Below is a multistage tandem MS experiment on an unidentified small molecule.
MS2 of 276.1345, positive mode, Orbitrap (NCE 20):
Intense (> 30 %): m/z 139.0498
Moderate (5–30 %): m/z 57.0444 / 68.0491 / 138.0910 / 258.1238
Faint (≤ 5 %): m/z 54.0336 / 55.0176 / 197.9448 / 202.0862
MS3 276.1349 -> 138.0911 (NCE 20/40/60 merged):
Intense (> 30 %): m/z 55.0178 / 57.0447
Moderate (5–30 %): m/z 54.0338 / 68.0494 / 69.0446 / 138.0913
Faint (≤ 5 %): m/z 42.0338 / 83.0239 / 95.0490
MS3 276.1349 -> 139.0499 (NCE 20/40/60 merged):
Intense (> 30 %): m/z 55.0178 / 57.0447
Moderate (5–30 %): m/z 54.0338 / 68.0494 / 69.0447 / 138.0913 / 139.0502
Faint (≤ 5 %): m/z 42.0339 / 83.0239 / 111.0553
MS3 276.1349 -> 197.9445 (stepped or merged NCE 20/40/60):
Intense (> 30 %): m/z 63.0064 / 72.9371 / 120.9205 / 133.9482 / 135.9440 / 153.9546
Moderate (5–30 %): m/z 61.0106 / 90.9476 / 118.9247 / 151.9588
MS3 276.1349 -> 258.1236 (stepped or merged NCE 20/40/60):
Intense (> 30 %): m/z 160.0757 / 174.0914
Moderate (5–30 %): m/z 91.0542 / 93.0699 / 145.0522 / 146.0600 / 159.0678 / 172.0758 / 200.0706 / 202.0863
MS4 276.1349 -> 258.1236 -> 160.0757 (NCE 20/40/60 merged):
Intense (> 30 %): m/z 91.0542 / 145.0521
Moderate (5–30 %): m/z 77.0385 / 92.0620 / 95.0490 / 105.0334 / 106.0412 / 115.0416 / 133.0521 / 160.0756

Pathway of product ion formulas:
C14H18N3O3+ -(C6H6N2O2)-> C8H12NO+
C14H18N3O3+ -(C8H11NO)-> C6H7N2O2+
C14H18N3O3+ -(H2O)-> C14H16N3O2+ -(C4H6N2O)-> C10H10NO+
ADDUCT	[M+H]+
FORMULA	C14H17N3O3
SMILES	CCc1ccc(O)c(NC(=O)CCc2nc(C)no2)c1
